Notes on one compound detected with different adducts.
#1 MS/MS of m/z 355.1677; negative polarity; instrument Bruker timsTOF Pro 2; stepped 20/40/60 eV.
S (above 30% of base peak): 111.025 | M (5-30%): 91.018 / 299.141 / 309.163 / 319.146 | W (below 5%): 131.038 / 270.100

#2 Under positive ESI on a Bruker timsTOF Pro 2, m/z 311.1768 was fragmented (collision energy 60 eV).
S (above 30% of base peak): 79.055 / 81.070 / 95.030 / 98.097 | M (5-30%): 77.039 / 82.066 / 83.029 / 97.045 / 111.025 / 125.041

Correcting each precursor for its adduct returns 310.1695 from 355.1677 as [M+HCOO]-; 310.1695 from 311.1768 as [M+H]+.
- What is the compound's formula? C16H23FN2O3
- Fragmentation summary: from the [M+HCOO]- precursor, 309.163 C16H22FN2O3-, 111.025 C6H4FO-, 91.018 C6H3O-
- Assigned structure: OC1CN(C(=O)NC(C)COc2ccc(F)cc2)CCC1C
- Identify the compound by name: N-[1-(4-fluorophenoxy)propan-2-yl]-3-hydroxy-4-methylpiperidine-1-carboxamide
